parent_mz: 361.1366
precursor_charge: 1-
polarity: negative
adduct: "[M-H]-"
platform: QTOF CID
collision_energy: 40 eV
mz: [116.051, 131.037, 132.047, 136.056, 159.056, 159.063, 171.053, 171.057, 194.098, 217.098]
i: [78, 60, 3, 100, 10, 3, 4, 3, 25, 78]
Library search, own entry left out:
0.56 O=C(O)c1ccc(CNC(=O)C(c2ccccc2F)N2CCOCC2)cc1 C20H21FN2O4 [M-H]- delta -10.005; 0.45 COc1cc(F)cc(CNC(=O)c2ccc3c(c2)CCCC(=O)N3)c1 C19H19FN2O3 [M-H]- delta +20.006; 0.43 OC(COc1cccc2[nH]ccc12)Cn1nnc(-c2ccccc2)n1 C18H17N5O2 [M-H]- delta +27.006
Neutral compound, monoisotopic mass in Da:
362.1442
Deduce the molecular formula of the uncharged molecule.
C19H20F2N2O3
Precursor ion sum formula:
C19H19F2N2O3-
Write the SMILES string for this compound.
O=C(NCc1ccc(O)c(F)c1)C(c1ccccc1F)N1CCOCC1
